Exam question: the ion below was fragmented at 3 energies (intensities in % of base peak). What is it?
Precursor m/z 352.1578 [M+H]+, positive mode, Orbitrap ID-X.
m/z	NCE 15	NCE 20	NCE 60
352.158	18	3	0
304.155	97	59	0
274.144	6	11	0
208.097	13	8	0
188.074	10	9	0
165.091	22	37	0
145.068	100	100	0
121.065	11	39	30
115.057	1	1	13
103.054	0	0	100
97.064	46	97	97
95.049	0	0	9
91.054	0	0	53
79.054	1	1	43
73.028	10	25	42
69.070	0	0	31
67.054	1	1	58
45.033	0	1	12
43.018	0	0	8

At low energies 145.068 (C7H13OS+) dominates the spectrum; 103.054 (C8H7+) does so at high energies.
Fragments: 304.155 C17H22NO4+, 274.144 C16H20NO3+, 208.097 C11H14NO3+, 165.091 C10H13O2+, 145.068 C7H13OS+, 121.065 C8H9O+, 115.057 C6H11S+, 103.054 C8H7+
Formula: C18H25NO4S
Smiles: CSC1(CNC(=O)C2OCCOC2c2ccccc2)CCOCC1
